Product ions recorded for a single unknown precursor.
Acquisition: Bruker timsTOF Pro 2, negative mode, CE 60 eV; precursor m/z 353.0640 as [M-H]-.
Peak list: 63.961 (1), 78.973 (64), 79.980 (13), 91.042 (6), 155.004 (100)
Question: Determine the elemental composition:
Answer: C15H18N2O4S2
Question: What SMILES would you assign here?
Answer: Cc1cccc(CC)c1NS(=O)(=O)c1cccc(S(N)(=O)=O)c1
Question: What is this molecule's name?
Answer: N1-(2-ethyl-6-methylphenyl)benzene-1,3-disulfonamide
